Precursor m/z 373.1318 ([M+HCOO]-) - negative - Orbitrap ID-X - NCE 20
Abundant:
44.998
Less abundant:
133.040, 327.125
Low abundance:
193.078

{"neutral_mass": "328.1336", "precursor_ion": "C18H18FN4O4-", "fragments": "327.125 C17H16FN4O2-", "neutral_losses": "CH2O2 (formic acid from the adduct) to 327.125", "formula": "C17H17FN4O2", "rdbe": "11", "groups": "urea, benzene ring, furan, pyrazole, aryl fluoride", "smiles": "O=C(NCCn1cc(-c2ccco2)cn1)NCc1ccc(F)cc1"}
